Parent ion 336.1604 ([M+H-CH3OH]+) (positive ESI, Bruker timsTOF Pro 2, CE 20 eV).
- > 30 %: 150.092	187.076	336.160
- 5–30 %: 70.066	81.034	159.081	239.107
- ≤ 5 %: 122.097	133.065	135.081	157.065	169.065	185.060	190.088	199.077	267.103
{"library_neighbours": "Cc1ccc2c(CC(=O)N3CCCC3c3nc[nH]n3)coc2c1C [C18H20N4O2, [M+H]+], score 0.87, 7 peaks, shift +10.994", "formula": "C22H25NO4", "precursor_ion": "C21H22NO3+", "fragments": "239.107 C16H15O2+; 187.076 C12H11O2+; 185.060 C12H9O2+; 159.081 C11H11O+; 157.065 C11H9O+; 150.092 C9H12NO+; 81.034 C5H5O+; 70.066 C4H8N+", "smiles": "COCc1ccc(C2CCCN2C(=O)C2CC23CCOc2ccccc23)o1"}
